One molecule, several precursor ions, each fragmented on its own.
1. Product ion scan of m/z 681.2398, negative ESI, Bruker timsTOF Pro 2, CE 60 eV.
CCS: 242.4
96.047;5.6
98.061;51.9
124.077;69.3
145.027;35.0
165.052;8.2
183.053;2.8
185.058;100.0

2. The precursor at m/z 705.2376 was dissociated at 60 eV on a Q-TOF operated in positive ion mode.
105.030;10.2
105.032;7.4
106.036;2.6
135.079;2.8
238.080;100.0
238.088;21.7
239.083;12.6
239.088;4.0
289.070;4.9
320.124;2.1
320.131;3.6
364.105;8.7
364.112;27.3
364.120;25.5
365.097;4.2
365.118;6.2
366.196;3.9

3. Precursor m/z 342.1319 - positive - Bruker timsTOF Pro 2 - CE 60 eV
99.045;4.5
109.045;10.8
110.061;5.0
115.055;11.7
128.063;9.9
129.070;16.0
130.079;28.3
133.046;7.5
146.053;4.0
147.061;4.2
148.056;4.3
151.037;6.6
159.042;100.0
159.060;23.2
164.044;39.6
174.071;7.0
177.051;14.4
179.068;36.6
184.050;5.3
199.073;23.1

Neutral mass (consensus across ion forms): 341.1235 from 681.2398 as [2M-H]-, 341.1242 from 705.2376 as [2M+Na]+, 341.1246 from 342.1319 as [M+H]+
{"formula": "C17H18F3NO3", "fragments": "from the [2M-H]- precursor, 185.058 C10H8F3-, 145.027 C7H4F3-, 124.077 C7H10NO-, 98.061 C5H8NO-", "name": "1-{3-[2-(trifluoromethyl)phenyl]pyrrolidine-1-carbonyl}cyclobutane-1-carboxylic acid", "smiles": "O=C(O)C1(C(=O)N2CCC(c3ccccc3C(F)(F)F)C2)CCC1"}
